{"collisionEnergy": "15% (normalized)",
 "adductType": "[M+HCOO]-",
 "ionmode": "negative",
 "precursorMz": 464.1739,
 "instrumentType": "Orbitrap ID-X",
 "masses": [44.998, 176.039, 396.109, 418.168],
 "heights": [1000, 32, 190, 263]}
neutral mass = 419.1758
precursor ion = C24H23FN5O4-
neutral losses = CH2O2 (formic acid from the adduct) to 418.168
formula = C23H22FN5O2
rdbe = 15
groups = amide, benzene ring, imidazole, pyrazole, aryl fluoride
smiles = O=C(NCCCn1ccnc1)c1nn(-c2ccc(F)cc2)cc1OCc1ccccc1
